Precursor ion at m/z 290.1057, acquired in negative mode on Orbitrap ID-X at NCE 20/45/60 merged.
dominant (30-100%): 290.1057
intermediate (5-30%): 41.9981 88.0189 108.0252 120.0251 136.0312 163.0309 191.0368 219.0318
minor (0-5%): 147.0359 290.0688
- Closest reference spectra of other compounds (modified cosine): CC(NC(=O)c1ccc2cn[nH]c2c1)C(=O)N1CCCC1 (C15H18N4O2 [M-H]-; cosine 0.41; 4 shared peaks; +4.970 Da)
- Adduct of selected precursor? [M-H]-
- Which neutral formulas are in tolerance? C13H14FN5O2 (-0.6 ppm), C8H15ClFN9 (+2.3 ppm), C16H13N5O (+3.3 ppm), C12H21NO5S (-3.7 ppm); 16 CHNOPSFCl formulas within 5 ppm
- Top-ranked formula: C13H14FN5O2
- Write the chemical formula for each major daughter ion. 219.0318 C9H4FN4O2-, 136.0312 C6H3FN3-, 41.9981 CNO-
- Class-specific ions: 41.9981 = cyanate
- Best-matching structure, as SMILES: N(CC(=O)N1CCCC1)C(=O)c1cc(F)cc2n[nH]nc12
